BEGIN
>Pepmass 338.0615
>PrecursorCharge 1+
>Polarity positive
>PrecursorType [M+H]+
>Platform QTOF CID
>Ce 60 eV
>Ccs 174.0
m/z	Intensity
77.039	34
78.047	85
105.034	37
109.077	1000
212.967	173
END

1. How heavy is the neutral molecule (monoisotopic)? 337.0538
2. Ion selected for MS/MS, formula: C13H17BrN5O+
3. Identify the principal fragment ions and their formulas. 212.967 C7H6BrN2O+, 109.077 C6H9N2+
4. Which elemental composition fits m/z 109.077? C6H9N2+
5. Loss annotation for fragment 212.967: C6H11N3
6. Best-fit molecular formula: C13H16BrN5O
7. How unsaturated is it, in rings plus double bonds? 8
8. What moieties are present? amide; imidazole; pyrazole; aryl bromide
9. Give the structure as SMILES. C1CC1c1n[nH]c(C(=O)NCc2nc(C)c(C)[nH]2)c1Br
